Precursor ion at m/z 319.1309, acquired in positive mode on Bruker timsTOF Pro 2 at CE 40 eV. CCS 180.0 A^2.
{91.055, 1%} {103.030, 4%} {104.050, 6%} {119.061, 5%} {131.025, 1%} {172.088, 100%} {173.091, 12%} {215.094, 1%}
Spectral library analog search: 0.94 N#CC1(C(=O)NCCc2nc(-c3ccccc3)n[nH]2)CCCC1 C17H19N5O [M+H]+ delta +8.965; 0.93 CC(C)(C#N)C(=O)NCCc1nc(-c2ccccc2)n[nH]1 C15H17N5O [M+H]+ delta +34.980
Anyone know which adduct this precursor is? [M+H]+
So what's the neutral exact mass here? 318.1229
Formula: C17H14N6O
Structure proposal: N#Cc1ccc(C(=O)NCCc2nc(-c3ccccc3)n[nH]2)nc1
